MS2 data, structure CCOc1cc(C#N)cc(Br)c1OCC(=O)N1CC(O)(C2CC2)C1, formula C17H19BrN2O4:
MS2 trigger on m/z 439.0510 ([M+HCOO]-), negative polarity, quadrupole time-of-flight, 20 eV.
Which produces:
239.967 999 C9H7BrNO2-
365.014 379 C15H14BrN2O4-
210.927 241
365.025 100 C16H16BrNO4-
439.051 69
211.937 53 C7H3BrNO2-
304.991 48 C13H10BrN2O2-
366.008 37
78.921 28
CCS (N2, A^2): 192.2
